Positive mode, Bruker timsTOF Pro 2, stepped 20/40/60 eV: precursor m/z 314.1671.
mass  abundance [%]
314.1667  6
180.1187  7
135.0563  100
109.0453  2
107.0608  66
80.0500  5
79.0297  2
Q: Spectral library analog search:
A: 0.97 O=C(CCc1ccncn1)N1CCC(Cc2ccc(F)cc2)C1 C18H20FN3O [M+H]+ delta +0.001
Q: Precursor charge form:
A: [M+H]+
Q: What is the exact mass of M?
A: 313.1590
Q: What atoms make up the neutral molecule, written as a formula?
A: C18H20FN3O
Q: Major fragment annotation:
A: 180.1187 C11H15FN+, 135.0563 C7H7N2O+, 107.0608 C6H7N2+, 80.0500 C5H6N+
Q: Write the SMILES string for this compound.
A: O=C(CCc1ccncn1)N1CCCCC1c1ccc(F)cc1
Q: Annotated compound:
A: 1-[2-(4-fluorophenyl)piperidin-1-yl]-3-(pyrimidin-4-yl)propan-1-one
